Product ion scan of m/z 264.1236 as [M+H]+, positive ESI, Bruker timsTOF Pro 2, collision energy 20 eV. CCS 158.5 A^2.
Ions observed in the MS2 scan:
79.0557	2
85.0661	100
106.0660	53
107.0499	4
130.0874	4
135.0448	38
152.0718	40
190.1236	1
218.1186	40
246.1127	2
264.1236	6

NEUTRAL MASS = 263.1158
CANDIDATE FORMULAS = C7H17N7O2S (-0.5 ppm), C14H17NO4 (+2.1 ppm), C15H13N5 (-2.9 ppm), C15H18FNS (+7.3 ppm); 15 CHNOPSFCl formulas within 10 ppm
FORMULA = C14H17NO4
FRAGMENTS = 218.1186 C13H16NO2+; 152.0718 C8H10NO2+; 135.0448 C8H7O2+; 106.0660 C7H8N+; 85.0661 C5H9O+
SMILES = CC1CCC(C(=O)NC(C(=O)O)c2ccccc2)O1
